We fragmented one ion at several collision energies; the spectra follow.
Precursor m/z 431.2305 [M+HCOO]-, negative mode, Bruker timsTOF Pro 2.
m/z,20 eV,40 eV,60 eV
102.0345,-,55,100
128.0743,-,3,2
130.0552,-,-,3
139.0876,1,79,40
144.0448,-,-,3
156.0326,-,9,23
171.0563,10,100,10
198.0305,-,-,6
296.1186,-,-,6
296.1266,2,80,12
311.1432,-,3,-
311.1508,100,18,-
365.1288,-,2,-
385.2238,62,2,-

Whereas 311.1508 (C17H19N4O2-) is the most intense fragment under gentle conditions, 102.0345 (C7H4N-) prevails under harsh ones.
1. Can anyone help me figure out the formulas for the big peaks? 385.2238 C21H29N4O3-; 311.1508 C17H19N4O2-; 171.0563 C10H7N2O-; 156.0326 C9H4N2O-; 139.0876 C7H11N2O-; 102.0345 C7H4N-
2. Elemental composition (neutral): C21H30N4O3
3. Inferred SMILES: CN(Cc1ccc(C#N)cc1)C(=O)NCC1CCCCN1C(=O)OC(C)(C)C
4. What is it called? tert-butyl 2-[({[(4-cyanophenyl)methyl](methyl)carbamoyl}amino)methyl]piperidine-1-carboxylate
